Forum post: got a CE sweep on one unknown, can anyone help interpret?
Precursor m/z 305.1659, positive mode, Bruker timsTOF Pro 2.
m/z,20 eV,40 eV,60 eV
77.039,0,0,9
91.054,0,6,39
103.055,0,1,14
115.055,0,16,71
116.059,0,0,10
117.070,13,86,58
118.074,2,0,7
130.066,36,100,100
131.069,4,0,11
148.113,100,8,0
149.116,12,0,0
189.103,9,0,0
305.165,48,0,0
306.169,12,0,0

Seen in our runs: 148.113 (C10H14N+) tops the low-energy scan, 130.066 (C9H8N+) tops the high-energy scan.
- Adduct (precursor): [M+H]+
- Elemental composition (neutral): C20H20N2O
- Proposed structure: CN(C(=O)Cc1c[nH]c2ccccc12)C1Cc2ccccc2C1
